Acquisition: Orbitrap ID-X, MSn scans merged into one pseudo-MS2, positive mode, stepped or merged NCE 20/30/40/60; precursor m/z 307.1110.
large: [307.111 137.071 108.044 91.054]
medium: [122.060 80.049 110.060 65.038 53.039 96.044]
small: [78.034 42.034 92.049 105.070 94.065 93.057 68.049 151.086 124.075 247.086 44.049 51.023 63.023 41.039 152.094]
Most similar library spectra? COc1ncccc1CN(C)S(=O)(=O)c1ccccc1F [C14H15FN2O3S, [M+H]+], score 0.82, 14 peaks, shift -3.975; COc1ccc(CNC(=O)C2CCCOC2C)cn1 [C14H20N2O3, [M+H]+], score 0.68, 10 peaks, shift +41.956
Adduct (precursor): [M+H]+
Neutral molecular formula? C15H18N2O3S
Key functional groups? methoxy; sulfonamide; benzene ring; pyridine
Tentative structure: COc1ncccc1CN(C)S(=O)(=O)Cc1ccccc1
Annotated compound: N-[(2-METHOXYPYRIDIN-3-YL)METHYL]-N-METHYL-1-PHENYLMETHANESULFONAMIDE
